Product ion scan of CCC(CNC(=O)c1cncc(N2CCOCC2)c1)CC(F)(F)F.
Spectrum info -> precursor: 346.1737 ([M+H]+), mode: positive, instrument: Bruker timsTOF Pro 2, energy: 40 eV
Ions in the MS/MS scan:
163.0876=0.08
164.0953=0.16
165.1026=0.10 <C9H13N2O+>
191.0819=0.07 <C10H11N2O2+>
193.0979=0.05 <C10H13N2O2+>
208.1089=0.05 <C10H14N3O2+>
302.1481=0.10 <C14H19F3N3O+>
346.1745=1.00 <C16H23F3N3O2+>
